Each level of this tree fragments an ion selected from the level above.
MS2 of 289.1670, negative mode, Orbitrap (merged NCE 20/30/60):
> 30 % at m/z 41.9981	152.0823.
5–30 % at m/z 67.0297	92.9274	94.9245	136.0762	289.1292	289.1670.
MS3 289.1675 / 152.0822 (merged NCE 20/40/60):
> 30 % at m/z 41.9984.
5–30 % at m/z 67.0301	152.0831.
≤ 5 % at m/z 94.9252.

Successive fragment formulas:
C15H21N4O2-, minus C8H11NO gives C7H10N3O-
1. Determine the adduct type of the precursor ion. [M-H]-
2. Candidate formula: C15H22N4O2
3. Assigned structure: CC(C)n1cc(C(=O)NC(C)(C)c2c(C)noc2C)cn1
